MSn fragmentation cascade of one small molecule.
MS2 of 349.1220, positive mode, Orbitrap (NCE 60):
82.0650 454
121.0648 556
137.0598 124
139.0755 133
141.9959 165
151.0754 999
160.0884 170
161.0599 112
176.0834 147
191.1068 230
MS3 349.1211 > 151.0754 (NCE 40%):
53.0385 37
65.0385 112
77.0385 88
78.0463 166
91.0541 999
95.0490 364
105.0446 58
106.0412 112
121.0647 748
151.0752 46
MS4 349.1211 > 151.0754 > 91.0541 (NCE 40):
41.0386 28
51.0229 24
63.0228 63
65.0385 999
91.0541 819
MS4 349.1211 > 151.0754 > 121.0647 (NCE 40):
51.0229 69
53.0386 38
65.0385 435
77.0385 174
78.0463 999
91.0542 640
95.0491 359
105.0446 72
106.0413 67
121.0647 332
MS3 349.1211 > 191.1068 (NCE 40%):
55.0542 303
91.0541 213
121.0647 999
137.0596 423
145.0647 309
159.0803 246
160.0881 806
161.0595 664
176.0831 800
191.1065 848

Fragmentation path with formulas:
C17H21N2O4S+ -(C8H10N2O2S)-> C9H11O2+ -(C2H4O2)-> C7H7+
C17H21N2O4S+ -(C8H10N2O2S)-> C9H11O2+ -(CH2O)-> C8H9O+
C17H21N2O4S+ -(C5H6N2O2S)-> C12H15O2+
How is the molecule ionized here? [M+H]+
Formula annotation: C17H20N2O4S
SMILES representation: COc1ccc(C2CCCN2Cc2nc(C(=O)O)cs2)c(OC)c1
